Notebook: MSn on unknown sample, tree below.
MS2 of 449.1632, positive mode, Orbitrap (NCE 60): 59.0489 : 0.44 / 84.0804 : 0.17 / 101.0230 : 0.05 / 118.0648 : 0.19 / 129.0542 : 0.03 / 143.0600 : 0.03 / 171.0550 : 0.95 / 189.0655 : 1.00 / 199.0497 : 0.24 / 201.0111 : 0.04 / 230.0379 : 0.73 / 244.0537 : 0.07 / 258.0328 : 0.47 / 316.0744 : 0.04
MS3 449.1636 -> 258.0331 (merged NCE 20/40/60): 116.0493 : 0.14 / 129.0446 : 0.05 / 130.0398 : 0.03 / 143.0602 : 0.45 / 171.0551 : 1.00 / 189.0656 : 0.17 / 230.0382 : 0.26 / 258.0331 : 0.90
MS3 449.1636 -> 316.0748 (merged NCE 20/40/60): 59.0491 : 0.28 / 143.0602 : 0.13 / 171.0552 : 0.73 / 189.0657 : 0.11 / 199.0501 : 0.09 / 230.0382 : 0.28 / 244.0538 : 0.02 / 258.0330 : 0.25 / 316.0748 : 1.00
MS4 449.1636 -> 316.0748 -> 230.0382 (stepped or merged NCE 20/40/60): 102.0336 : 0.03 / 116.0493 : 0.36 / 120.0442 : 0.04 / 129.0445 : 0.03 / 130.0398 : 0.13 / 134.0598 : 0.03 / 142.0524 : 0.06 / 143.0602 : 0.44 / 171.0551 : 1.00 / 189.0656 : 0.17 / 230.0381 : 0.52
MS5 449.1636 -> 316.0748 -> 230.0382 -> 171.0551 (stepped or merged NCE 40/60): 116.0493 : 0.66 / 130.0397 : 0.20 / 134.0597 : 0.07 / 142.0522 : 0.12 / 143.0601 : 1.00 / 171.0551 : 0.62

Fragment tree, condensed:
C24H25N4O3S+ -(C12H17NO)-> C12H8N3O2S+
C24H25N4O3S+ -(C9H11N)-> C15H14N3O3S+ -(C4H6O2)-> C11H8N3OS+ -(CHNS)-> C10H7N2O+
ADDUCT: [M+H]+
FORMULA: C24H24N4O3S
SMILES: COCCn1c(SCC(=O)N2CCCc3ccccc32)nc2c([nH]c3ccccc32)c1=O
